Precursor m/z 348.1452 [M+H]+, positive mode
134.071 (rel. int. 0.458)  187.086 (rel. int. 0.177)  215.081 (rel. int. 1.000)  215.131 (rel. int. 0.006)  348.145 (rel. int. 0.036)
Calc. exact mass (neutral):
347.1382
Formula:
C19H17N5O2
Note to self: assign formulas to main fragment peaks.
215.081 C12H11N2O2+, 187.086 C11H11N2O+, 134.071 C7H8N3+
Which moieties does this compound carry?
amide; benzene ring; imidazole; pyrimidine
Structure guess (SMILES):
CCC(C(=O)Nc1nc2ccccc2[nH]1)n1cnc2ccccc2c1=O
MS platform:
Orbitrap ID-X
CE:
20% (normalized)
